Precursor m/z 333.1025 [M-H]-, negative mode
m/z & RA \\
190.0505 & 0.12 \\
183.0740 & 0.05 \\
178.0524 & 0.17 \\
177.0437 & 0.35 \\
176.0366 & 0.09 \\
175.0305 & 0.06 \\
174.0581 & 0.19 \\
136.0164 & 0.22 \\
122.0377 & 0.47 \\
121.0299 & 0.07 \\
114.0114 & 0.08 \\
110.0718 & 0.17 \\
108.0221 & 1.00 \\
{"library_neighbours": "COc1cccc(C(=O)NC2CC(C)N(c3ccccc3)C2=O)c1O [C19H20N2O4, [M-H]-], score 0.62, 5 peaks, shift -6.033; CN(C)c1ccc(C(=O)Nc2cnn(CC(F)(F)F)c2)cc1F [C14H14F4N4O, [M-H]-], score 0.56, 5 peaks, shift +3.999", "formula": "C15H18N4O3S", "smiles": "COc1cccc(C(=O)N2CCN(c3nnc(C)s3)CC2)c1O", "instrument": "Bruker timsTOF Pro 2", "collision_energy": "60 eV", "ccs": "183.0"}
